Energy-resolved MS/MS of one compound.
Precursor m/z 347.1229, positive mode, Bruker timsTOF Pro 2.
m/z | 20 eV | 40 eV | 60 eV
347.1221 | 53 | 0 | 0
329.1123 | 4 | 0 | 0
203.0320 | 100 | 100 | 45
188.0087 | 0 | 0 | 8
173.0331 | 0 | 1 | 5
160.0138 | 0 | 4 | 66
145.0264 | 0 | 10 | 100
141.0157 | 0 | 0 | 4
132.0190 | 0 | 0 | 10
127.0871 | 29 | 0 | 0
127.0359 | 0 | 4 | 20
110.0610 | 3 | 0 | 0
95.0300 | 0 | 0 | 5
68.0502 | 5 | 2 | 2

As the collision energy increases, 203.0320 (C9H6F3O2+) gives way to 145.0264 (C7H4F3+) as the dominant ion.
Precursor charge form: [M+H]+. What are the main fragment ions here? 203.0320 C9H6F3O2+, 160.0138 C7H3F3O+, 145.0264 C7H4F3+, 127.0871 C6H11N2O+, 127.0359 C7H5F2+. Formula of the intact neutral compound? C15H17F3N2O4. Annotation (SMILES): COc1cc(C(F)(F)F)ccc1C(=O)N1CC(O)C(CC(N)=O)C1.
